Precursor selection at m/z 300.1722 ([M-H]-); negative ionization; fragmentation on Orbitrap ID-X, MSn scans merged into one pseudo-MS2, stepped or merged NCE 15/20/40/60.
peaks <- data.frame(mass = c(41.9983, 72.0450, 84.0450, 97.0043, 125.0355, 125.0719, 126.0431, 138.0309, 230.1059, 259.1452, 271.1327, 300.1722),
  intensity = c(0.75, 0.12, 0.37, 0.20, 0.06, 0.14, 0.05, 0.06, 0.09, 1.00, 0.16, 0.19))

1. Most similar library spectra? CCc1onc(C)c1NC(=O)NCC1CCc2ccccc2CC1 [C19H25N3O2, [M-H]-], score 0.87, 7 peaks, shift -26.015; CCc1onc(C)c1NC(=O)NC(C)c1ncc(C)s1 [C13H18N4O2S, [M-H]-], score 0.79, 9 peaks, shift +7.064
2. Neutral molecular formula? C17H23N3O2
3. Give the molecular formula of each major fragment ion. 271.1327 C15H17N3O2-; 138.0309 C5H4N3O2-; 126.0431 C5H6N2O2-; 125.0719 C6H9N2O-; 125.0355 C5H5N2O2-; 84.0450 C4H6NO-; 72.0450 C3H6NO-; 41.9983 CNO-
4. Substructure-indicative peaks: 41.9983 = cyanate
5. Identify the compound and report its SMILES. CCc1onc(C)c1NC(=O)NC(C)c1cc(C)cc(C)c1
